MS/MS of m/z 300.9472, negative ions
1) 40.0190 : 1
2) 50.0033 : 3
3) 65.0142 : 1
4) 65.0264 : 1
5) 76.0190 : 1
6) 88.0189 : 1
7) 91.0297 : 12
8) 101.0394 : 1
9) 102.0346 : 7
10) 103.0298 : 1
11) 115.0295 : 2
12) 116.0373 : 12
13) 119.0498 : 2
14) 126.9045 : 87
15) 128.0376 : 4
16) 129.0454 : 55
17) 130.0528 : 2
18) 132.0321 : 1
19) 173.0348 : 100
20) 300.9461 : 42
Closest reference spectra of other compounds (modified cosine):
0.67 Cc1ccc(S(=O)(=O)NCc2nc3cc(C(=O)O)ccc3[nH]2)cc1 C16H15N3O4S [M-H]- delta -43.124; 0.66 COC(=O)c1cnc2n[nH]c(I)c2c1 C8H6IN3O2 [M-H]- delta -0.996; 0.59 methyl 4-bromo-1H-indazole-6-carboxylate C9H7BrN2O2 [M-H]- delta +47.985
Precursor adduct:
[M-H]-
Composition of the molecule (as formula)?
C9H7IN2O2
Note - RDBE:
7
What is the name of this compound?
Methyl 5-iodo-1H-indazole-6-carboxylate
Resolved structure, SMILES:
COC(=O)c1cc2[nH]ncc2cc1I
MS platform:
Orbitrap ID-X, MSn scans merged into one pseudo-MS2
Collision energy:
merged NCE 20/40/45/60
